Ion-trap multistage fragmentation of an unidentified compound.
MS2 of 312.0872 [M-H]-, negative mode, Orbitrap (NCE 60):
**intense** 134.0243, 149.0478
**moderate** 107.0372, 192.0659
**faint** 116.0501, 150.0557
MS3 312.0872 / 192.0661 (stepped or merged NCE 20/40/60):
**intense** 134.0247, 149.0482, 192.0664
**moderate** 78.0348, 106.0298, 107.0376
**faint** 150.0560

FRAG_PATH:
C17H14NO5-, minus C7H4O2 gives C10H10NO3-
Formula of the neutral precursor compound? C17H15NO5. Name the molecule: Parcetasal. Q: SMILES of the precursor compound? CC(=O)Nc1ccc(OC2(C)OC(=O)c3ccccc3O2)cc1.
